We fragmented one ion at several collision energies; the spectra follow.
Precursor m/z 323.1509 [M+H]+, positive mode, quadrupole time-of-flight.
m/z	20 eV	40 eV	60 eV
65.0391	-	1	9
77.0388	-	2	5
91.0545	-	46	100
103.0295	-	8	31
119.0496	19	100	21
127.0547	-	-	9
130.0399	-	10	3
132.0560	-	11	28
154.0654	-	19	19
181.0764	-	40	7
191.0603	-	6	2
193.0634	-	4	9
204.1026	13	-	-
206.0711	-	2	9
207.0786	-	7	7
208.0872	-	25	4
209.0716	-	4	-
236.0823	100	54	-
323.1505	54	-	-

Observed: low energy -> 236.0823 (C14H10N3O+) base peak; high energy -> 91.0545 (C7H7+) base peak.
Dominant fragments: 236.0823 C14H10N3O+, 208.0872 C13H10N3+, 204.1026 C12H14NO2+, 181.0764 C12H9N2+, 154.0654 C11H8N+, 132.0560 C7H6N3+, 119.0496 C8H7O+, 103.0295 C6H3N2+. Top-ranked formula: C18H18N4O2. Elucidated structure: N#Cc1ccc(NCc2cccc(C(=O)N3CCOCC3)c2)nc1.
